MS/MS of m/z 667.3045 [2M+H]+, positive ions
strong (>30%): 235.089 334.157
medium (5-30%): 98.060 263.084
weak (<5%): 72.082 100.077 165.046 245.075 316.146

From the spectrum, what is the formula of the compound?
C17H20FN3O3
What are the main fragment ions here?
100.077 C5H10NO+; 98.060 C5H8NO+
Molecular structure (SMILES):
O=C(N1CCCC1)C1(O)CCCN(c2nc3cc(F)ccc3o2)C1
MS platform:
Bruker timsTOF Pro 2
Which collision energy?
60 eV
CCS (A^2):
237.1
